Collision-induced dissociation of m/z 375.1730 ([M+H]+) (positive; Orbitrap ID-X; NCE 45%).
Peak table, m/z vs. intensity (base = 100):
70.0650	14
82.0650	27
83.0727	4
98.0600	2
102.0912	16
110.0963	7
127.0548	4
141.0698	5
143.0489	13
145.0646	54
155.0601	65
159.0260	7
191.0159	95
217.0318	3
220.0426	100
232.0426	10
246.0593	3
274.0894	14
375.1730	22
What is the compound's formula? C20H26N2O3S
In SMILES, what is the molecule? COC1CCN(C2CCN(S(=O)(=O)c3cccc4ccccc34)CC2)C1
